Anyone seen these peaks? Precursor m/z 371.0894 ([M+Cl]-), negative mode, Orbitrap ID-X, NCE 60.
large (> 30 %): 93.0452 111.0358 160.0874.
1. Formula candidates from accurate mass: C16H15F3N4O (+0.6 ppm), C15H26Cl2N2S (+1.9 ppm), C9H22ClFN4O6 (-3.5 ppm), C21H20O2S (+4.8 ppm); 34 CHNOPSFCl formulas within 5 ppm
2. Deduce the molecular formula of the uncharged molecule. C16H15F3N4O
3. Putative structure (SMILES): O=C(Nc1cc(F)cc(F)c1)N1CCN(c2ncccc2F)CC1
